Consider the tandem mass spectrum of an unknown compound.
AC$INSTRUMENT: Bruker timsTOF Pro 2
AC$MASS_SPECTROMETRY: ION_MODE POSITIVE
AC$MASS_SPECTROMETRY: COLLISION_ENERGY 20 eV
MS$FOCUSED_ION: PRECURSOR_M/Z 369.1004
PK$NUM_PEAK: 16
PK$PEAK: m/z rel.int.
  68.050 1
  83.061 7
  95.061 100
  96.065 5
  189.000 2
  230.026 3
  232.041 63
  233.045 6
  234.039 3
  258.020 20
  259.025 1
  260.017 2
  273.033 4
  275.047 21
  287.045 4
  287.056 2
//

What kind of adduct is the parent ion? [M+H]+. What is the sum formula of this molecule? C15H18Cl2N6O. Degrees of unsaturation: 9. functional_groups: urea, pyridine, piperazine, pyrazole, aryl chloride. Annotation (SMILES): Cc1n[nH]cc1CNC(=O)N1CCN(c2ncc(Cl)cc2Cl)CC1.
